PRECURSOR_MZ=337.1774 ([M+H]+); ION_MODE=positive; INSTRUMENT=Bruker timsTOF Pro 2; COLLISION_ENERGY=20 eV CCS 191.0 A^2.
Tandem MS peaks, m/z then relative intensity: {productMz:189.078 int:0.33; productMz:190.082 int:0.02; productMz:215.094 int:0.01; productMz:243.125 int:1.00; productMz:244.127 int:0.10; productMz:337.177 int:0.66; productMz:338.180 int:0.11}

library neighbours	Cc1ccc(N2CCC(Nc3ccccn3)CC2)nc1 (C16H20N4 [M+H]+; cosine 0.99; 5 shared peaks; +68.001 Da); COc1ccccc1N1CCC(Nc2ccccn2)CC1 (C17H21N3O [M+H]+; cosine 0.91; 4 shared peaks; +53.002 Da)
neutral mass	336.1699
candidate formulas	C16H29ClO5 (-0.7 ppm), C18H20N6O (+0.8 ppm), C12H25ClN6O3 (+7.3 ppm); 42 CHNOPSFCl formulas within 10 ppm
formula	C18H20N6O
smiles	Cc1noc(-c2cccnc2N2CCC(Nc3cccnc3)CC2)n1
